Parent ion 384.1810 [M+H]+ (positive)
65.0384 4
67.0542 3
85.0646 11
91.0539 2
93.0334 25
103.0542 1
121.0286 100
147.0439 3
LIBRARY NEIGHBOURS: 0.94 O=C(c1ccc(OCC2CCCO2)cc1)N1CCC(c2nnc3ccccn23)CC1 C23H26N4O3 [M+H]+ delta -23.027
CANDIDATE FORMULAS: C22H25NO5 (+1.2 ppm), C13H24F3N7OS (+5.8 ppm), C15H30FN3O3S2 (+6.4 ppm), C11H26F4N5O3P (+7.3 ppm); 69 CHNOPSFCl formulas within 10 ppm
FORMULA: C22H25NO5
FRAGMENTS: 121.0286 C7H5O2+, 93.0334 C6H5O+, 85.0646 C5H9O+, 65.0384 C5H5+
GROUPS: amide, benzene ring
SMILES: c1cc(C(=O)N(C)CC2COc3ccccc3O2)ccc1OCC1CCCO1
INSTRUMENT: Bruker timsTOF Pro 2
COLLISION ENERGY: 60 eV
CCS: 197.0
